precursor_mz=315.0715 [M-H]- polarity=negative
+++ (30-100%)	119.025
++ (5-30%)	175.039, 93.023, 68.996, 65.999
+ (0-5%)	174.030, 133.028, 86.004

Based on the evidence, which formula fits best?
C12H11F3N4O3
Fragment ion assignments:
174.030 C8H4N3O2-, 68.996 CF3-
Groups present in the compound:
amide, methoxy, pyridine, trifluoromethyl
What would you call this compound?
2-[3-(6-methoxypyridin-3-yl)-1,2,4-oxadiazol-5-yl]-N-(2,2,2-trifluoroethyl)acetamide
What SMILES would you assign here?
COc1ccc(-c2noc(CC(=O)NCC(F)(F)F)n2)cn1
Instrument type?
Bruker timsTOF Pro 2
CE:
60 eV
Collision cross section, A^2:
167.7
